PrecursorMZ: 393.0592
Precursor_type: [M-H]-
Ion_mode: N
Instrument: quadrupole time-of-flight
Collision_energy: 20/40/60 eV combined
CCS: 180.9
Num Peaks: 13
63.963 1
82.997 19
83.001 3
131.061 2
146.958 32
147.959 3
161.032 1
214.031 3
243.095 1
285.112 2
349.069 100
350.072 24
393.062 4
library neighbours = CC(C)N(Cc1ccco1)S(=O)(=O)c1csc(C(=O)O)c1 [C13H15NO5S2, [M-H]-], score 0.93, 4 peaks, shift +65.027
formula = C17H18N2O5S2
precursor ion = C17H17N2O5S2-
neutral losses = CO2 (carbon dioxide) to 349.069
smiles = Cc1cccc(C(=O)N2CCCC2)c1NS(=O)(=O)c1csc(C(=O)O)c1
